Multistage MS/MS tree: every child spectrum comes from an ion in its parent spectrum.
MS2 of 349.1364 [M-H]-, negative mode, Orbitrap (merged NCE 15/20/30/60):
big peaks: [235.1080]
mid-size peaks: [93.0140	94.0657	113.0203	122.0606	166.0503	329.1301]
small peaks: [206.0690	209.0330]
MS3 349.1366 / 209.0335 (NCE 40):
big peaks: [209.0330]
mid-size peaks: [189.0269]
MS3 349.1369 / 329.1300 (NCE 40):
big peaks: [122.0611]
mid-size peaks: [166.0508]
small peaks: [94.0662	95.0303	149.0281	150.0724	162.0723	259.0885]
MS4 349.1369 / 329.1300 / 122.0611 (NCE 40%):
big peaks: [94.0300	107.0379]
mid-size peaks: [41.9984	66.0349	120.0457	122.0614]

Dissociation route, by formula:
C18H19F2N2O3-, minus FH gives C18H18FN2O3-, minus C11H10FNO2 gives C7H8NO-
formula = C18H20F2N2O3
smiles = CCc1cc(C(=O)NC(CC)C(O)c2c(F)cccc2F)cc(=O)[nH]1
